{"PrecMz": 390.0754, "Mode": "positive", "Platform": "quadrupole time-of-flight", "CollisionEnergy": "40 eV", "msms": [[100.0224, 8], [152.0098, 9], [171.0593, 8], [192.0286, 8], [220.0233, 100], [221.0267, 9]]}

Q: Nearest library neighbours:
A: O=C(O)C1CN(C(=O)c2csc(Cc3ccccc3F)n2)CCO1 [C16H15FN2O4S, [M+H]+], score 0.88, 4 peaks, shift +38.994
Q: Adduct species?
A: [M+H]+
Q: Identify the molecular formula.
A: C18H16FN3O2S2
Q: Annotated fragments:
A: 220.0233 C11H7FNOS+, 192.0286 C10H7FNS+
Q: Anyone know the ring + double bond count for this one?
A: 12
Q: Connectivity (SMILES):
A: s1cc(-c2ccc(F)cc2)nc1CC(=O)N1CCOC(c2nccs2)C1
